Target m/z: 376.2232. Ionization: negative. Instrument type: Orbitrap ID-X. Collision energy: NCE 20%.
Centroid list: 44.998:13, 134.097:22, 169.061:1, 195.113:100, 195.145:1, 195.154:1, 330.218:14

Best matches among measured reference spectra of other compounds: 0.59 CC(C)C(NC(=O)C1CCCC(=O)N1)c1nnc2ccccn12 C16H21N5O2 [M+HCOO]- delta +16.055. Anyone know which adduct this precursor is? [M+HCOO]-. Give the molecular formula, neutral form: C19H29N3O2. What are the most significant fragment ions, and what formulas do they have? 330.218 C19H28N3O2-; 195.113 C10H15N2O2-; 134.097 C9H12N-. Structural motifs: amide, tertiary amine, benzene ring, pyrrolidine. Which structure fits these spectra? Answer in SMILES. CC(C)c1ccc(NC(=O)CCC(=O)NCCN2CCCC2)cc1. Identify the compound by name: N~1~-(4-isopropylphenyl)-N~4~-[2-(1-pyrrolidinyl)ethyl]succinamide.
